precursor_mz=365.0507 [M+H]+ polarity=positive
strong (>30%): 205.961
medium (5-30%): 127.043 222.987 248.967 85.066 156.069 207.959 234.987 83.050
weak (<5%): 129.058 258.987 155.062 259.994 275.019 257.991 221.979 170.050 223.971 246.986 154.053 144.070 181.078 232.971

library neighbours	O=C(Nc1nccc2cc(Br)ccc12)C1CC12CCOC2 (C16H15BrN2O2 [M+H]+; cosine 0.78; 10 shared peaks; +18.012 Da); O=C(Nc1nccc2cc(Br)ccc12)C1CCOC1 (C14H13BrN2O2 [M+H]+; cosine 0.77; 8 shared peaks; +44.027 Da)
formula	C16H17BrN2O3
fragments	248.967 C10H6BrN2O+; 234.987 C10H8BrN2+; 222.987 C9H8BrN2+; 205.961 C9H5BrN+; 129.058 C9H7N+; 127.043 C9H5N+; 85.066 C5H9O+; 83.050 C5H7O+
groups	amide; methoxy; benzene ring; pyridine; aryl bromide
smiles	COC(C(=O)Nc1nccc2cc(Br)ccc12)C1CCOC1
name	N-(6-bromoisoquinolin-1-yl)-2-methoxy-2-(oxolan-3-yl)acetamide
instrument	Bruker timsTOF Pro 2
collision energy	60 eV
